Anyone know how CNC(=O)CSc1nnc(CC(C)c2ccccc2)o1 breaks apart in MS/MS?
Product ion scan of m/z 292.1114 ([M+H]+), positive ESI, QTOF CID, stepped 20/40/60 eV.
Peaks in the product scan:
strong (>30%): 105.0702 116.0501
medium (5-30%): 89.0387 115.0547 117.0701 144.0810 261.0699 292.1120
